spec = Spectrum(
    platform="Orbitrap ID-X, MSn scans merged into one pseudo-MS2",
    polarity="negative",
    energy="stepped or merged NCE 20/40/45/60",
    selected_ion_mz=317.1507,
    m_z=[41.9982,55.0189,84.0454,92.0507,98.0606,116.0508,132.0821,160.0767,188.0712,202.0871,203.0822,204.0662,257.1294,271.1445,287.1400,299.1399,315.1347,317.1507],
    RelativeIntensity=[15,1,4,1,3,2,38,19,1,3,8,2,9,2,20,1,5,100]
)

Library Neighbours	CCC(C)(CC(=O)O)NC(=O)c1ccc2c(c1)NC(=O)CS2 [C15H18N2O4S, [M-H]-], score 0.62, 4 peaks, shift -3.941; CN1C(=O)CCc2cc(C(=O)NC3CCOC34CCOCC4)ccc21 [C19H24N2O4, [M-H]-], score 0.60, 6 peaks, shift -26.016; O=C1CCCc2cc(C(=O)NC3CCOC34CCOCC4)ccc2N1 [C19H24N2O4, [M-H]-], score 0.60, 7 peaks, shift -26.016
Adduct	[M-H]-
Candidate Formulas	C17H22N2O4 (+0.1 ppm), C14H26ClF3O2 (+2.0 ppm), C13H26F3O3P (+2.5 ppm); 18 CHNOPSFCl formulas within 5 ppm
Formula	C17H22N2O4
Diagnostic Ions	41.9982 = cyanate
Smiles	O=C(NC1(CO)CCOCC1)c1cccc(N2CCCC2=O)c1
